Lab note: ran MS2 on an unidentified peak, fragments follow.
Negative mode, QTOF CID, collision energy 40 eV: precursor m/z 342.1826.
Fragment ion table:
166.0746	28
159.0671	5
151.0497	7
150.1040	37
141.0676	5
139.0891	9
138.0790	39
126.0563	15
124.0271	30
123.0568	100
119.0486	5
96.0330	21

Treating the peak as [M-H]- leaves a neutral of 342.1826 + 1.0073 = 343.1899 Da.
38 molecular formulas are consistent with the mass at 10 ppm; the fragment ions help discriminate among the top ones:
C19H25N3O3 +0.8 ppm, 100%
C16H26FN3O4 -2.5 ppm, 100%
C13H26N7O2P +3.8 ppm, 100%
Tie-break: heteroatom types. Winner C19H25N3O3 (+0.8 ppm, RDBE 9); runner-up C16H26FN3O4 needs more element kinds.
What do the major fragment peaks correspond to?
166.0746 C8H10N2O2-, loss of C11H14NO
150.1040 C8H12N3-, loss of C11H12O3
139.0891 C7H11N2O-, loss of C12H13NO2
138.0790 C7H10N2O-, loss of C12H14NO2
124.0271 C5H4N2O2-, loss of C14H20NO
123.0568 C6H7N2O-, loss of C13H17NO2
96.0330 C4H4N2O-, loss of C15H20NO2
It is 3-(4-methoxyphenyl)-N-[3-methyl-5-(propan-2-yl)-1,2-oxazol-4-yl]pyrrolidine-1-carboxamide, C19H25N3O3; SMILES string c1cc(OC)ccc1C1CCN(C(=O)Nc2c(C)noc2C(C)C)C1.
